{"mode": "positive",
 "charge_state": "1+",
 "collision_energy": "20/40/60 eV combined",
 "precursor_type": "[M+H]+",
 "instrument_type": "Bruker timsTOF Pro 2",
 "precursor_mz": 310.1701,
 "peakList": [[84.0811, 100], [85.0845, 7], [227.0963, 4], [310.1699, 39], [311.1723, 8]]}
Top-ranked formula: C14H23N5OS. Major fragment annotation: 227.0963 C9H15N4OS+; 84.0811 C5H10N+. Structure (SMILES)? CC1SCCN(C(=O)c2ncn(C3CCCNC3)n2)C1C.
